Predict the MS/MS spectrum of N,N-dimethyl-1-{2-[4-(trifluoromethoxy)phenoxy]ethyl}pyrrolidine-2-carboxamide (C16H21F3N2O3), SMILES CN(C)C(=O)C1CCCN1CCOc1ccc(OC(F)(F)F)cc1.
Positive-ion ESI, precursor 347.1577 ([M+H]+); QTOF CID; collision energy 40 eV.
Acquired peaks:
mz = [82.0658, 96.0815, 97.0893, 205.0480, 274.1053]
y = [3, 9, 17, 5, 100]
CCS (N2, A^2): 176.8
